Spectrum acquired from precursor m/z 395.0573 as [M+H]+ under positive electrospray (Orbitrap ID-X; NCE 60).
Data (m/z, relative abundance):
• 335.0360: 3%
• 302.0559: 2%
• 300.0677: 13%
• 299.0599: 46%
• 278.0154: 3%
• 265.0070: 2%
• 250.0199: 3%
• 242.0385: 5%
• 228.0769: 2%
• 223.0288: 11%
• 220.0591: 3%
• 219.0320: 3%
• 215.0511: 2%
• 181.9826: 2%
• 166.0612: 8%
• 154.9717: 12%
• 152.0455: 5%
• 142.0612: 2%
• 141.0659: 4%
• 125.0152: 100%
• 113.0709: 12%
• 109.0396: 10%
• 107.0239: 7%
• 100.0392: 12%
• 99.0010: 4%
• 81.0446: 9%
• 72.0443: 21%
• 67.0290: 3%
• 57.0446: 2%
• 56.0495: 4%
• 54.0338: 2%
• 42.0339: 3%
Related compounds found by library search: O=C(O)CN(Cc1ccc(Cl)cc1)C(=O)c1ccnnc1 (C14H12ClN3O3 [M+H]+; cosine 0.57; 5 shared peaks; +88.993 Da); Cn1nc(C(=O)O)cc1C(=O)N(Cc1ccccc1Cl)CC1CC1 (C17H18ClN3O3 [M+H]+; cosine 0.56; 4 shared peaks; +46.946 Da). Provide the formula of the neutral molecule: C16H15ClN4O4S. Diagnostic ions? 125.0152 = chlorobenzyl. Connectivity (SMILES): COC(=O)Cn1c(Sc2cccc(Cl)c2)nc2c(=O)n(C)c(=O)n(C)c21.
